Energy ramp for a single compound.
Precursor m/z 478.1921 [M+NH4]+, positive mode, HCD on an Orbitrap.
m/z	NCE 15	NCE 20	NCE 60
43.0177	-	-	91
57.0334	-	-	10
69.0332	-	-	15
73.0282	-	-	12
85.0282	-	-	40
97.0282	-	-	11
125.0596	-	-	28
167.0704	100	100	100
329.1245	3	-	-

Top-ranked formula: C20H28O12
Report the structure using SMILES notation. COc1cc(C(C)=O)ccc1OC1OC(COC2OCC(O)C(O)C2O)C(O)C(O)C1O
Structure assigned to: Neolloydosin
